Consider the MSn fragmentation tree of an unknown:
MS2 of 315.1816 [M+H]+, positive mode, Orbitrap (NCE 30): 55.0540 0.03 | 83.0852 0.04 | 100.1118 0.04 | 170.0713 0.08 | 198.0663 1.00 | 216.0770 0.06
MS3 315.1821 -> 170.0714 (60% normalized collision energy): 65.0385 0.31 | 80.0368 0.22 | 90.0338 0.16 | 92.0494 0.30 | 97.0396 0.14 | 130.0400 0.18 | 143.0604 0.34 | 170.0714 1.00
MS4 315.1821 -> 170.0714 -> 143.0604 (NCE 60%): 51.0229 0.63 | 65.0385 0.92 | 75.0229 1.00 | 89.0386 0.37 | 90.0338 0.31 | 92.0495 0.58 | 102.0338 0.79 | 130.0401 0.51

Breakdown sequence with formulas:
C17H23N4O2+ -(C7H15NO2)-> C10H8N3+ -(CHN)-> C9H7N2+
formula: C17H22N4O2
smiles: CCC(C)C(CO)NC(=O)c1cccc(Nc2ncccn2)c1
